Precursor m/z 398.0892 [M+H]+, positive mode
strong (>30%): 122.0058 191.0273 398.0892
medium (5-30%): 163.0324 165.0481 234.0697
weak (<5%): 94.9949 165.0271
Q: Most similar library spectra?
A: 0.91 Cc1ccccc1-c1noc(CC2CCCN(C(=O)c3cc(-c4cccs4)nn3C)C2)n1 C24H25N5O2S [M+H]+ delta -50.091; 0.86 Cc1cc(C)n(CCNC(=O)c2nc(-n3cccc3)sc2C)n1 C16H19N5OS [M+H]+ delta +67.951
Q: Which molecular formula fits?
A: C16H14F3N5O2S
Q: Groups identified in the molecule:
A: amide; thiophene; pyrazole; trifluoromethyl
Q: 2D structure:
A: c1cc(=O)n(CCNC(=O)c2cc(-c3cccs3)nn2C)nc1C(F)(F)F
Q: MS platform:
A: Orbitrap ID-X
Q: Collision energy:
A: NCE 20/30/60 merged
